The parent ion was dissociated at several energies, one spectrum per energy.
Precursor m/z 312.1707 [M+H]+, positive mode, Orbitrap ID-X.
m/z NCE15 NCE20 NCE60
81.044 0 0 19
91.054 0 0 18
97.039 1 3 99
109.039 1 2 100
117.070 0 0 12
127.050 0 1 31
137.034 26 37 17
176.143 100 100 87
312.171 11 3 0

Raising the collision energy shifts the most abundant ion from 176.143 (C12H18N+) to 109.039 (C5H5N2O+).
FRAGMENTS: 176.143 C12H18N+; 137.034 C6H5N2O2+; 117.070 C9H9+; 109.039 C5H5N2O+; 97.039 C4H5N2O+; 91.054 C7H7+; 81.044 C4H5N2+
FORMULA: C18H21N3O2
SMILES: O=C(Cn1ncccc1=O)N1CCC(Cc2ccccc2)CC1
